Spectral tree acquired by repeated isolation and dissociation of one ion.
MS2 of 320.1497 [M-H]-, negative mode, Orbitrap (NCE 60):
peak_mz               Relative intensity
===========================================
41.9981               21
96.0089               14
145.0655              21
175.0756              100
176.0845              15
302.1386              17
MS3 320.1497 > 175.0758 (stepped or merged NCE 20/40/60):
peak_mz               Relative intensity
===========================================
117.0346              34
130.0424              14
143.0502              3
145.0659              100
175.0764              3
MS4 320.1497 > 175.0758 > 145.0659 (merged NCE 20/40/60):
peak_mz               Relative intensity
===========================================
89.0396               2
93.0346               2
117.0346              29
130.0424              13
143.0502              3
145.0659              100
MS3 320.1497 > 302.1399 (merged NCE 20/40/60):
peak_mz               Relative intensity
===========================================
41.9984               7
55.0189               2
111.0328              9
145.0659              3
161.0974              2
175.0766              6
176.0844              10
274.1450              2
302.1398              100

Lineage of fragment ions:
C17H22NO5- -(C6H11NO3)-> C11H11O2- -(CH2O)-> C10H9O-
C17H22NO5- -(H2O)-> C17H20NO4-
Formula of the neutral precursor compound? C17H23NO5. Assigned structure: COc1ccc(C2(CNC(=O)CCC(=O)O)CCOCC2)cc1.
